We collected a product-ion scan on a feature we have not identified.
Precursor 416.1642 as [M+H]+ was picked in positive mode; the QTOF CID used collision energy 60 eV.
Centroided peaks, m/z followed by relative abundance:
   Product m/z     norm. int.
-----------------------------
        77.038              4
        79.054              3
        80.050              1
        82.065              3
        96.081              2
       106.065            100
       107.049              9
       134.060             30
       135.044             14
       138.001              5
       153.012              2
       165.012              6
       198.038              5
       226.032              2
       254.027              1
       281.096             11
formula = C21H25N3O4S
smiles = COCC1(CO)CCN(C(=O)c2cccnc2SCc2ccc(C(N)=O)cc2)C1
